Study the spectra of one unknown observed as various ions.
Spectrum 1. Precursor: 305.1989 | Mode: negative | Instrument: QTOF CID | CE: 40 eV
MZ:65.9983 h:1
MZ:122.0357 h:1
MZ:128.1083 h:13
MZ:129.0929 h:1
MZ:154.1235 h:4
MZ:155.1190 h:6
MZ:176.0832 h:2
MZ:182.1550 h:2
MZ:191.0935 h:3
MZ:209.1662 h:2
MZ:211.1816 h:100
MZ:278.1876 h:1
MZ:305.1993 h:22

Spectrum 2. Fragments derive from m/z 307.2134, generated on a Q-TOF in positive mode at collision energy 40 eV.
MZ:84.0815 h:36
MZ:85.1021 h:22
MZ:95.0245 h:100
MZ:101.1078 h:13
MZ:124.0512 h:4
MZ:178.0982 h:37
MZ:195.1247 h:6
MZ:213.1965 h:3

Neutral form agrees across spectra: 306.2062 from 305.1989 as [M-H]-, 306.2061 from 307.2134 as [M+H]+.
FORMULA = C16H26N4O2
FRAGMENTS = from the [M+H]+ precursor, 178.0982 C9H12N3O+, 101.1078 C5H13N2+, 95.0245 C4H3N2O+, 85.1021 C6H13+, 84.0815 C5H10N+
SMILES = CC(C(=O)NC1CCN(C(=O)c2cn[nH]c2)CC1)C(C)(C)C
